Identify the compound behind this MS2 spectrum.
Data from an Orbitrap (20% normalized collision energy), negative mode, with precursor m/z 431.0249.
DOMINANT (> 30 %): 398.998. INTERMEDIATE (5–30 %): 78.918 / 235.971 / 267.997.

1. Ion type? [M-H]-
2. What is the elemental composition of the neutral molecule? C19H17BrN2O5
3. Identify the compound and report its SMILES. COC(=O)N1CCc2ccc(Br)cc2C1C(=O)Nc1ccc2c(c1)OCO2
